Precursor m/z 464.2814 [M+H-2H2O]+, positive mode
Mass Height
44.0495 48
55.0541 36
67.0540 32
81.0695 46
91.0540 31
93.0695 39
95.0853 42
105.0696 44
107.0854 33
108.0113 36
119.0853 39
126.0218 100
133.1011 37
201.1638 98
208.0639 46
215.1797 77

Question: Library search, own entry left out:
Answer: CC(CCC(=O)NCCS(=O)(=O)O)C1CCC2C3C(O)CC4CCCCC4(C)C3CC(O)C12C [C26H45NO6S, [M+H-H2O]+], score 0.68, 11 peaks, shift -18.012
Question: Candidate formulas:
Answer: C22H39ClFN9O (+0.5 ppm), C28H42N3O3P (-2.3 ppm), C26H45NO6S (-3.0 ppm), C21H44Cl2FN7O (-3.2 ppm); 51 CHNOPSFCl formulas within 5 ppm
Question: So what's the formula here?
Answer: C26H45NO6S
Question: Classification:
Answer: Steroids and steroid derivatives / Bile acids, alcohols and derivatives
Question: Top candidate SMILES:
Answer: C12C(O)CC3CC(O)CCC3(C)C1CCC1(C)C(C(C)CCC(=O)NCCS(=O)(=O)O)CCC21
Question: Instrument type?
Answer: Orbitrap ID-X, MSn scans merged into one pseudo-MS2
Question: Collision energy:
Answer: NCE 20/30/40/60 merged
